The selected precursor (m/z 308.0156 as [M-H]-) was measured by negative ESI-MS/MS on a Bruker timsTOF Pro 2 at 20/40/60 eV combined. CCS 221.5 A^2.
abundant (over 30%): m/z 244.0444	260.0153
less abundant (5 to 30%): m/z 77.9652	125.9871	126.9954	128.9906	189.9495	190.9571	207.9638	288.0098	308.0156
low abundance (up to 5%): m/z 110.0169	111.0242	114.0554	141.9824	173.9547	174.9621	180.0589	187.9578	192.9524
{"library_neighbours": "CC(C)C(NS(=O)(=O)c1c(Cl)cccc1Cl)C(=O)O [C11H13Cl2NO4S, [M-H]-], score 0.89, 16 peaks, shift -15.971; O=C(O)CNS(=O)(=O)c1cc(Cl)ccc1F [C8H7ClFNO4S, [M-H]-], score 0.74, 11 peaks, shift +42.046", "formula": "C11H13ClFNO4S", "precursor_ion": "C11H12ClFNO4S-", "groups": "carboxylic acid; sulfonamide; benzene ring; aryl fluoride; aryl chloride", "smiles": "CC(C)C(NS(=O)(=O)c1c(F)cccc1Cl)C(=O)O"}
